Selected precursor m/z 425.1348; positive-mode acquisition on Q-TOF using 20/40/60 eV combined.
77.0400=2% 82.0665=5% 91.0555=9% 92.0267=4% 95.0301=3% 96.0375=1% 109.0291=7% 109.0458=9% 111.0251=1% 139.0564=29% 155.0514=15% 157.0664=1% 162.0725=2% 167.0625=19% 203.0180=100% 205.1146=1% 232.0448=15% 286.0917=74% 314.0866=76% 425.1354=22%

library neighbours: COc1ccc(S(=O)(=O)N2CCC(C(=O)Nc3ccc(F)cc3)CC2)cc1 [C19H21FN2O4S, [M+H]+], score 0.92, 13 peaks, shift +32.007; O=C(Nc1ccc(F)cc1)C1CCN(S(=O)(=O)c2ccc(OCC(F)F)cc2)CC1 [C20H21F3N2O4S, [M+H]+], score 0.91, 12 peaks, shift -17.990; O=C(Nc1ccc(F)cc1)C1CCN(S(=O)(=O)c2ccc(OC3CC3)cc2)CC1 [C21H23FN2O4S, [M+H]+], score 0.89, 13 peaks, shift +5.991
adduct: [M+H]+
neutral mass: 424.1268
formula: C20H22F2N2O4S
rdbe: 10
groups: amide, sulfonamide, benzene ring, piperidine, aryl fluoride
smiles: O=C(Nc1ccc(F)cc1)C1CCN(S(=O)(=O)c2ccc(OCCF)cc2)CC1
name: 1-[4-(2-fluoroethoxy)benzenesulfonyl]-N-(4-fluorophenyl)piperidine-4-carboxamide
